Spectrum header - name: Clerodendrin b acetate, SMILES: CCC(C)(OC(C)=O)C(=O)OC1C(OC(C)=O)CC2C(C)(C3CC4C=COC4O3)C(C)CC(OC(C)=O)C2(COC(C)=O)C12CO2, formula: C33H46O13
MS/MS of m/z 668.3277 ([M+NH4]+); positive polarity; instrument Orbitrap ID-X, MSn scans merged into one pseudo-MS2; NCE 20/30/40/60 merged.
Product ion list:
73.0646/100% [C4H9O+]; 141.0700/29%; 143.0704/48% [C7H11O3+]; 152.0621/50%; 153.0700/70%; 156.0934/35%; 168.0936/36%; 173.1327/71%; 183.1171/75%; 189.0701/30%; 201.1276/42%; 311.1645/38%.
